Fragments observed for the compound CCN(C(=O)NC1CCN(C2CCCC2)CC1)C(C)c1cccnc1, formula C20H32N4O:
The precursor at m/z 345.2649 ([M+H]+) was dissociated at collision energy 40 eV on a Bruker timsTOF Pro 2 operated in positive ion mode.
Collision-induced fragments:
dominant: 106.066 [C7H8N+] 195.150 [C11H19N2O+] | intermediate: 84.081 [C5H10N+] 127.087 [C6H11N2O+] 152.145 [C10H18N+] | minor: 78.034 [C5H4N+] 151.124 [C9H15N2+] 155.119 [C8H15N2O+] 345.264 [C20H33N4O+]
Ion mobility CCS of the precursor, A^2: 184.1
